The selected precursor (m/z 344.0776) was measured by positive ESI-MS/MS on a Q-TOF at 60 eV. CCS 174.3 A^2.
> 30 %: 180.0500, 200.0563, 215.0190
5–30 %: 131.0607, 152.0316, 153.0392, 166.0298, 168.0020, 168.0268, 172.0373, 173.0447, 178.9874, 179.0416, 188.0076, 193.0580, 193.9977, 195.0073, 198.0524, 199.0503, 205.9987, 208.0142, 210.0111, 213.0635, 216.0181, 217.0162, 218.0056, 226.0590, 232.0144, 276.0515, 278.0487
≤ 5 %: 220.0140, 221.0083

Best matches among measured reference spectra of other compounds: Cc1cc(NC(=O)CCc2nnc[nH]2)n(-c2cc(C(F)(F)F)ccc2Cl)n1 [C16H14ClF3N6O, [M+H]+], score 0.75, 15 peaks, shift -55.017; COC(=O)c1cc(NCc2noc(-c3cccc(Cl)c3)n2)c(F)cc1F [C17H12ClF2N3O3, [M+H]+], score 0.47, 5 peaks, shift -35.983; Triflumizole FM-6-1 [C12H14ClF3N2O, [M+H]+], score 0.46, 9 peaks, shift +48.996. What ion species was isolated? [M+H]+. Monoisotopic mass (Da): 343.0699. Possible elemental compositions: C9H19FN5O2PS2 (+0.4 ppm), C15H13ClF3N3O (+1.2 ppm), C10H10FN7O6 (+7.8 ppm), C18H9F4N3 (-8.6 ppm); 93 CHNOPSFCl formulas within 10 ppm. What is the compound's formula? C15H13ClF3N3O. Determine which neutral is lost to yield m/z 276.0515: C4H4O. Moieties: amide; benzene ring; pyrazole; trifluoromethyl; aryl chloride. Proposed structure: Clc1ccc(C(F)(F)F)cc1-n1nc(C)cc1NC(=O)C1CC1. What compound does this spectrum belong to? N-{1-[2-chloro-5-(trifluoromethyl)phenyl]-3-methyl-1H-pyrazol-5-yl}cyclopropanecarboxamide.
